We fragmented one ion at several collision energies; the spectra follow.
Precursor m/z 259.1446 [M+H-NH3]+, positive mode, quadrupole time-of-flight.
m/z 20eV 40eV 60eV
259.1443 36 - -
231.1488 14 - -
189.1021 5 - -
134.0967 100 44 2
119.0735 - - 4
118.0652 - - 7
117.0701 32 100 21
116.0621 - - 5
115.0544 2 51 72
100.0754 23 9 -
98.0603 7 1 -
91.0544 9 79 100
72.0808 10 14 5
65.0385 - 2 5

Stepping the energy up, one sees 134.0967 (C9H12N+) lose its lead to 91.0544 (C7H7+).
{"fragments": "231.1488 C14H19N2O+, 134.0967 C9H12N+, 117.0701 C9H9+, 115.0544 C9H7+, 100.0754 C5H10NO+, 91.0544 C7H7+, 72.0808 C4H10N+", "formula": "C15H21N3O2", "smiles": "CC(C)(CNC(=O)NC1CC1c1ccccc1)C(N)=O"}
